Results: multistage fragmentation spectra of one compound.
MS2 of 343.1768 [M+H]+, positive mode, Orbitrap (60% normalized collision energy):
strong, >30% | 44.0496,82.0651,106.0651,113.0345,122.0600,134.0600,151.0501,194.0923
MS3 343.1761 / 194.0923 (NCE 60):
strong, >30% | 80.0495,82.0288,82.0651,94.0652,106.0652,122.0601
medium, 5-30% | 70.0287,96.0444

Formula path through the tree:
C18H23N4O3+, minus C9H11NO gives C9H12N3O2+
Q: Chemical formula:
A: C18H22N4O3
Q: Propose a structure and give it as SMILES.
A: Cc1cc(C)cc(NC(=O)CN2CCC(c3cc(=O)[nH]c(=O)[nH]3)C2)c1
